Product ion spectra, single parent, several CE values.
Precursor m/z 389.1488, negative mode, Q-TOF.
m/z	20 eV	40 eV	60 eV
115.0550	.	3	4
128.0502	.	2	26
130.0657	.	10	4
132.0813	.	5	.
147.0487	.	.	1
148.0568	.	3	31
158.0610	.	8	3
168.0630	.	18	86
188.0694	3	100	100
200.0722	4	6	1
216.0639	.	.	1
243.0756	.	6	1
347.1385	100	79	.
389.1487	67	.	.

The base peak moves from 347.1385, C19H18F3N2O-, at the lowest energy to 188.0694, C9H9F3N-, at the highest.
Ionized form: [M-H]-. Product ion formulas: 347.1385 C19H18F3N2O-, 188.0694 C9H9F3N-, 168.0630 C9H8F2N-, 148.0568 C9H7FN-, 128.0502 C9H6N-. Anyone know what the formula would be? C21H21F3N2O2. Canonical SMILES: c1cccc2c1CN(C(C)=O)C(C(=O)Nc1cccc(CCC(F)(F)F)c1)C2.
